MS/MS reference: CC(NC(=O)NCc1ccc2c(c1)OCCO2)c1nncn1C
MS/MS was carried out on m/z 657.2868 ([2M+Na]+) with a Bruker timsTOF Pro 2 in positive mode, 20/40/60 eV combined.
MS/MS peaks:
mz,intensity,formula
150.0775,2,C6H8N5+
175.0586,8,C6H8N4NaO+
340.1384,100,C15H19N5NaO3+
CCS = 241.8
